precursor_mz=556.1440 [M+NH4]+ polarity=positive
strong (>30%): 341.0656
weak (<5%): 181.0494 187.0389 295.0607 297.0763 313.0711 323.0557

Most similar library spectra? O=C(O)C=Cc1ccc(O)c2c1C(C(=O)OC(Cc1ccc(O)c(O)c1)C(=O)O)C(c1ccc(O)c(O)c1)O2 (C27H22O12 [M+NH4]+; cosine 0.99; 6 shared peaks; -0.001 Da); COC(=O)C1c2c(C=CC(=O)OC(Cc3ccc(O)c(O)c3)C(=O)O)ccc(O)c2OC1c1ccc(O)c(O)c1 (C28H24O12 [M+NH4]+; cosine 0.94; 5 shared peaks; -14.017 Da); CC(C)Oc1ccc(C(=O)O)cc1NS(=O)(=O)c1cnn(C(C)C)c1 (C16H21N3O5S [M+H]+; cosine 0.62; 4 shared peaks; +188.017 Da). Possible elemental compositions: C20H18F4N10S2 (+1.5 ppm), C27H22O12 (-1.8 ppm), C27H18F4N4O2S (+2.8 ppm), C18H28Cl2F3N4O5P (-4.6 ppm); 356 CHNOPSFCl formulas within 5 ppm. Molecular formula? C27H22O12. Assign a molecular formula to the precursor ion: C27H26NO12+. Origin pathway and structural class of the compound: Shikimates and Phenylpropanoids; Lignans; Neolignans. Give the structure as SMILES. C(=O)(C=Cc1ccc(O)c2c1C(C(=O)O)C(c1ccc(O)c(O)c1)O2)OC(Cc1ccc(O)c(O)c1)C(=O)O. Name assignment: Lithospermic acid. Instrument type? Orbitrap ID-X. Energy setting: 15% (normalized).
